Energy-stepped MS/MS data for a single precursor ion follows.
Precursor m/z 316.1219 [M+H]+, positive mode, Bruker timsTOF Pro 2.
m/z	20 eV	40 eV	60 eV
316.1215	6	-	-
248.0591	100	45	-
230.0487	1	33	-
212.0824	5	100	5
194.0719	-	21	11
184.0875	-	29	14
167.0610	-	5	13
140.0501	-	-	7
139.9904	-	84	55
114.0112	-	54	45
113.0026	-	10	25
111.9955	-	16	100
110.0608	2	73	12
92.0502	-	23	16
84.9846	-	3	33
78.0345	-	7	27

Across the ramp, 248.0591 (C12H11ClN3O+) is the base peak at the low end and 111.9955 (C5H3ClN+) at the high end.
Formula: C17H18ClN3O
Smiles: O=C(Nc1cccc(NC2CCCC2)c1)c1ccncc1Cl
Name: 3-chloro-N-[3-(cyclopentylamino)phenyl]pyridine-4-carboxamide
